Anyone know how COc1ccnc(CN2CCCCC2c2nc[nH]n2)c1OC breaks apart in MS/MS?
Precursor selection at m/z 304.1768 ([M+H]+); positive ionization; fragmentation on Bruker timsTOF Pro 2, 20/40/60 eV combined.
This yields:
92.0504 305 C6H6N+
122.0628 121
136.0879 39 C7H10N3+
152.0715 199 C8H10NO2+
165.1144 96 C8H13N4+
235.1447 680 C13H19N2O2+
304.1775 999 C15H22N5O2+
